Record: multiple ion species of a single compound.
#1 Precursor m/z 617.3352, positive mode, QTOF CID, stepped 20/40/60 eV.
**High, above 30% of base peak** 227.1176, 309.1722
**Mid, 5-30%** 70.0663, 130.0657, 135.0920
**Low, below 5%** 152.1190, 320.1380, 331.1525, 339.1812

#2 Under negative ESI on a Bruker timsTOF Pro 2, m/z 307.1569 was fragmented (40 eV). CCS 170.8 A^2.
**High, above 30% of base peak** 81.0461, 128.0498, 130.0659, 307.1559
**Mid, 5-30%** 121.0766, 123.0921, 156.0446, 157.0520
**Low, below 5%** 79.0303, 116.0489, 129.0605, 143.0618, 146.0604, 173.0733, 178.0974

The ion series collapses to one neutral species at 308.1640 from 617.3352 as [2M+H]+, 308.1642 from 307.1569 as [M-H]-.
Question: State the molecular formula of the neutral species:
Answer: C18H20N4O
Question: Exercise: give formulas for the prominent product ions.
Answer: from the [M-H]- precursor, 156.0446 C10H6NO-, 130.0659 C9H8N-, 128.0498 C9H6N-, 121.0766 C7H9N2-, 81.0461 C4H5N2-
Question: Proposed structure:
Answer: Cn1cc(C2CCCN2C(=O)Cc2c[nH]c3ccccc23)cn1
